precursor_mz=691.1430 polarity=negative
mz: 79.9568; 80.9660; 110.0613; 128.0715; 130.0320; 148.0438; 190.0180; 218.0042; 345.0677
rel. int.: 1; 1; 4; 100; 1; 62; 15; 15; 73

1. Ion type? [2M-H]-
2. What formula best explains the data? C14H19ClN2O4S
3. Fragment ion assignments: 218.0042 C8H9ClNO2S-; 190.0180 C6H8NO4S-; 148.0438 C5H10NO2S-; 128.0715 C6H10NO2-; 110.0613 C6H8NO-
4. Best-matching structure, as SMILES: CN(Cc1cccc(Cl)c1)S(=O)(=O)N1CCC(C(=O)O)CC1
5. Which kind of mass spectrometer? Bruker timsTOF Pro 2
6. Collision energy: 60 eV
7. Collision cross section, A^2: 250.9
